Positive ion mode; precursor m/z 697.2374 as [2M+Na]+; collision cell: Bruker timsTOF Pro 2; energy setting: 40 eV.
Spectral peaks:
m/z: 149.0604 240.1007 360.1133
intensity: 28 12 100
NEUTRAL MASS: 337.1238
FORMULA: C16H17F2N3O3
PRECURSOR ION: C32H34F4N6NaO6+
GROUPS: amide; methoxy; benzene ring
SMILES: C1CC(NC(=O)c2ccc(C)cc2OC)(c2noc(C(F)F)n2)C1
NAME: N-{1-[5-(difluoromethyl)-1,2,4-oxadiazol-3-yl]cyclobutyl}-2-methoxy-4-methylbenzamide
